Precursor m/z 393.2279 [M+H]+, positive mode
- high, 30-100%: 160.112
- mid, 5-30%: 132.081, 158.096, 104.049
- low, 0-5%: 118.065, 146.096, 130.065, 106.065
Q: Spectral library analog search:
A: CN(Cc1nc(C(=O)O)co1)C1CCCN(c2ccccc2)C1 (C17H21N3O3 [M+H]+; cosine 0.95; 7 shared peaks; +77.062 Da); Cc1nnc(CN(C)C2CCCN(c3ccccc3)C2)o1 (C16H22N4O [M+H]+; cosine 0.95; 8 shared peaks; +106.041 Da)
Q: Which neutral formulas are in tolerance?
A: C23H28N4O2 (-1.5 ppm), C17H33ClF4N2O (-2.9 ppm), C10H27F3N10O3 (-3.4 ppm), C17H33ClN4O4 (+4.1 ppm); 28 CHNOPSFCl formulas within 5 ppm
Q: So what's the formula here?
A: C23H28N4O2
Q: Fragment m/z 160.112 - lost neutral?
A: C12H15N3O2
Q: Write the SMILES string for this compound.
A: CCn1c(CN(C)C2CCCN(c3ccccc3)C2)nc2cc(C(=O)O)ccc21
Q: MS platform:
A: Orbitrap ID-X
Q: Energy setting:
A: 60% (normalized)
